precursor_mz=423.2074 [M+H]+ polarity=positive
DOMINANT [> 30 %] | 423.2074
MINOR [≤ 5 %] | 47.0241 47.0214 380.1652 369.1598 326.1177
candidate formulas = C21H26N8S (0.0 ppm), C20H28ClFN6O (+1.0 ppm), C15H33F3N4O2S2 (+1.0 ppm), C20H27F5N2O2 (+2.0 ppm); 58 CHNOPSFCl formulas within 5 ppm
formula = C21H26N8S
name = KHK-IN-1
smiles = CSc1ccccc1Nc1nc(N2CCNCC2)nc2c(NCC3CC3)ncnc12
instrument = Orbitrap ID-X
collision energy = NCE 20
